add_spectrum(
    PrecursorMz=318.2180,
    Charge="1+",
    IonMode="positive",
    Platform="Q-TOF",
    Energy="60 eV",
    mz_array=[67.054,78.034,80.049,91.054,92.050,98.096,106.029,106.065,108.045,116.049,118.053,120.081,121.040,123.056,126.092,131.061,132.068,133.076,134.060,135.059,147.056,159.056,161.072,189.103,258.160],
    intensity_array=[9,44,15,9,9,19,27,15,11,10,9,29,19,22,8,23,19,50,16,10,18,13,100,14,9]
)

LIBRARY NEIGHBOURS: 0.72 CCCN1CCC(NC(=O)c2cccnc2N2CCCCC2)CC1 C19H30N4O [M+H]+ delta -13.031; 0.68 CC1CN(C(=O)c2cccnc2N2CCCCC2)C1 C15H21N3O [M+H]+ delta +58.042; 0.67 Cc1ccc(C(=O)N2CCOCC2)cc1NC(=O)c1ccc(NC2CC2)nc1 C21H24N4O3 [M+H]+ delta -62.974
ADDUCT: [M+H]+
NEUTRAL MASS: 317.2103
FORMULA: C18H27N3O2
FRAGMENTS: 161.072 C9H9N2O+, 133.076 C8H9N2+, 131.061 C8H7N2+, 106.029 C6H4NO+, 78.034 C5H4N+
SMILES: COC1(CNc2ccc(C(=O)N3CCC(C)CC3)cn2)CCC1
NAME: N-[(1-methoxycyclobutyl)methyl]-5-(4-methylpiperidine-1-carbonyl)pyridin-2-amine
